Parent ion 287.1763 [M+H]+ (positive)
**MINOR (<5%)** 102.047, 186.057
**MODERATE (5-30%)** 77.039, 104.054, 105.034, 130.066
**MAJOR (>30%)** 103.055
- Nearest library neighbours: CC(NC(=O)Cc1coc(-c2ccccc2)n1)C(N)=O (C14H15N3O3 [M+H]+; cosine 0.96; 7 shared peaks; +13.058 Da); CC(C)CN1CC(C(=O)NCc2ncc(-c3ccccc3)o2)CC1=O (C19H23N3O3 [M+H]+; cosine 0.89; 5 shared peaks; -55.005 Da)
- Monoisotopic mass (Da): 286.1681
- Formula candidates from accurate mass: C9H24ClFN6O (+2.1 ppm), C17H22N2O2 (+3.1 ppm), C12H22F4N2O (+7.7 ppm); 17 CHNOPSFCl formulas within 10 ppm
- What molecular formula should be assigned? C17H22N2O2
- Substructure-indicative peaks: 77.039 = phenyl
- Suggested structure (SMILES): CCC(C)(CC)NC(=O)Cc1coc(-c2ccccc2)n1
- MS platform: Bruker timsTOF Pro 2
- Collision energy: 60 eV
- Collision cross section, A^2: 173.9
